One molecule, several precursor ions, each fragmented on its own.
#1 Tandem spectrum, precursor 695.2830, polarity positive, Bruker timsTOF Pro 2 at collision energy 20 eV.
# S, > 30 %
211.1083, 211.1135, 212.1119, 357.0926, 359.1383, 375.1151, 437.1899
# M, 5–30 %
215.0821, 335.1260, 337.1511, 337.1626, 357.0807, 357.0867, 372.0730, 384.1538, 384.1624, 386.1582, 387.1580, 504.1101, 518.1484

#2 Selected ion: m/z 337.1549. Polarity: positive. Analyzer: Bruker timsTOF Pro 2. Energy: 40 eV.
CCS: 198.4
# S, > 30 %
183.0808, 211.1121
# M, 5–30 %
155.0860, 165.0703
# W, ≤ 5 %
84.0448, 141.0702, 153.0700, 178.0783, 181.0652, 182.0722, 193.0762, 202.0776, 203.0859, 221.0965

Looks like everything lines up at 336.1469 from 695.2830 as [2M+Na]+, 336.1476 from 337.1549 as [M+H]+ neutral.
FORMULA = C20H20N2O3
FRAGMENTS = from the [2M+Na]+ precursor, 215.0821 C12H11N2O2+; 211.1135 C15H15O+
SMILES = c1cccc(C(NC(=O)c2ocnc2C)c2ccc(OCC)cc2)c1
